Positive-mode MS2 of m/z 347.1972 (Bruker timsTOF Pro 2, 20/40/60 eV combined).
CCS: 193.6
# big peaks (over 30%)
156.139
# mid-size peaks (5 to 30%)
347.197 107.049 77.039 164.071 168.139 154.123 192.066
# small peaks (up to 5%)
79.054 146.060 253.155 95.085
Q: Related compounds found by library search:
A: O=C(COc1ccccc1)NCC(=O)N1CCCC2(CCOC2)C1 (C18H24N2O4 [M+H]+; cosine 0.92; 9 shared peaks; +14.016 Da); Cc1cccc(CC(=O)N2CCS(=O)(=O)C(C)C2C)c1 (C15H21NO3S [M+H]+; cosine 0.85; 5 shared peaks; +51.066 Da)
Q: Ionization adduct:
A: [M+H]+
Q: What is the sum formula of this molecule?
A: C19H26N2O4
Q: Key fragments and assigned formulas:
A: 192.066 C10H10NO3+, 168.139 C10H18NO+, 164.071 C9H10NO2+, 156.139 C9H18NO+, 154.123 C9H16NO+, 107.049 C7H7O+, 79.054 C6H7+, 77.039 C6H5+
Q: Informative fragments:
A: 77.039 = phenyl
Q: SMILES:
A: O=C(COc1ccccc1)NCC(=O)N1CCC(C2CCOCC2)C1
Q: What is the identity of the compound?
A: N-{2-[3-(oxan-4-yl)pyrrolidin-1-yl]-2-oxoethyl}-2-phenoxyacetamide
